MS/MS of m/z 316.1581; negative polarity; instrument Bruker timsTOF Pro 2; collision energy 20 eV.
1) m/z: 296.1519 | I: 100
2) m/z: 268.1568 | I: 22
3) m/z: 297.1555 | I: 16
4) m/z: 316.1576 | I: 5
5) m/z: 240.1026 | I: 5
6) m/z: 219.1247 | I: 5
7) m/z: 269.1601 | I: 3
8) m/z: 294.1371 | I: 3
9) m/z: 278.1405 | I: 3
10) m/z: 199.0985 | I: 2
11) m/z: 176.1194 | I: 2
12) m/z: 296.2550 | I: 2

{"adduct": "[M-H]-", "formula": "C16H20FN5O", "fragments": "296.1519 C16H18N5O-, 268.1568 C15H18N5-, 240.1026 C13H12N4O-, 219.1247 C11H15N4O-", "groups": "amide, pyridine, piperidine, aryl fluoride", "smiles": "CC(C)c1nc(C2CCCCN2C(=O)c2ccncc2F)n[nH]1"}
